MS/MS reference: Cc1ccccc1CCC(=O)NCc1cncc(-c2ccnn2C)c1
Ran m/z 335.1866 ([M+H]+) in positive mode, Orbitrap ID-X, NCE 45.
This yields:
mz 189.1136 intens 100 [C10H13N4+];
mz 172.0870 intens 99 [C10H10N3+];
mz 105.0699 intens 51 [C8H9+];
mz 335.1867 intens 50 [C20H23N4O+];
mz 119.0855 intens 22 [C9H11+];
mz 145.0761 intens 15 [C9H9N2+];
mz 187.0980 intens 7 [C10H11N4+];
mz 118.0651 intens 4 [C8H8N+];
mz 160.0869 intens 4 [C9H10N3+];
mz 155.0603 intens 3 [C10H7N2+];
mz 157.0636 intens 3 [C9H7N3+];
mz 317.1763 intens 3 [C20H21N4+]
